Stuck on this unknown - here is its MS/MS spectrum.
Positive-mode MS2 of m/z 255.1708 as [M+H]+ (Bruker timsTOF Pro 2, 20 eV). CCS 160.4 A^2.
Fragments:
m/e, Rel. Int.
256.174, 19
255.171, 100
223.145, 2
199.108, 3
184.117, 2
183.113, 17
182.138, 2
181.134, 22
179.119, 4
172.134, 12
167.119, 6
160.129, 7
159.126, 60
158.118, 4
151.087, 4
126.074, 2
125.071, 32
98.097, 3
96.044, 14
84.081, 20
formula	C13H22N2O3
smiles	CC1(C)CN(Cc2cc(C)no2)CC(COC)O1
